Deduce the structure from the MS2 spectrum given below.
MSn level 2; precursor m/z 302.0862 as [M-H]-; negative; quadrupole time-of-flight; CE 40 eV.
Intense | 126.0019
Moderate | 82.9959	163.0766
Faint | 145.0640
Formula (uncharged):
C16H17NO3S
Structural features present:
carboxylic acid; amide; benzene ring; thiophene
Identify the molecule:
2-[(4-methylphenyl)methyl]-3-[(thiophen-3-yl)formamido]propanoic acid
Q: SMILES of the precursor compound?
Cc1ccc(CC(CNC(=O)c2ccsc2)C(=O)O)cc1
